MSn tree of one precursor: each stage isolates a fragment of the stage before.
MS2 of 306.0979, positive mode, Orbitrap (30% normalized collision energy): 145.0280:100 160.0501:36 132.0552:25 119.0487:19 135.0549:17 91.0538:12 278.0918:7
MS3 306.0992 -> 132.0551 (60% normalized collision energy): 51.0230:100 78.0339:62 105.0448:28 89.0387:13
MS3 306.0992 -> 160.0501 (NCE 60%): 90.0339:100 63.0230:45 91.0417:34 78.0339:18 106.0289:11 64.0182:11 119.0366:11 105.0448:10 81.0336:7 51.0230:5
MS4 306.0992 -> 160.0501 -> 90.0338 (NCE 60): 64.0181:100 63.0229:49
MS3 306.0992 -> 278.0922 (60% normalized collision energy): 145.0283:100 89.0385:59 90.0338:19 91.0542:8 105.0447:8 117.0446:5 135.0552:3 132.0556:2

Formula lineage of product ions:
C16H12N5O2+ -(N2)-> C16H12N3O2+
Ion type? [M+H]+
So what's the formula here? C16H11N5O2
Which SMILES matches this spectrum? c1c(NC(=O)c2cc3ccccc3o2)cccc1-c1nn[nH]n1
